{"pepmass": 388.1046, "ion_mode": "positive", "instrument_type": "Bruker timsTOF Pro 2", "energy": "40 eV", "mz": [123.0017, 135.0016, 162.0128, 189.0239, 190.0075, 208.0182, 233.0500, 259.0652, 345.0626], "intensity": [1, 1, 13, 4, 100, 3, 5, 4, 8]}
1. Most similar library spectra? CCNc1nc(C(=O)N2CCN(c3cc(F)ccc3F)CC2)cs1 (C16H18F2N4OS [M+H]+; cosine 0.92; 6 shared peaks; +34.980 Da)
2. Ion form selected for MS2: [M+H]+
3. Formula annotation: C18H15F2N5OS
4. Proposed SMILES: O=C(c1csc(-c2cnccn2)n1)N1CCN(c2cc(F)ccc2F)CC1
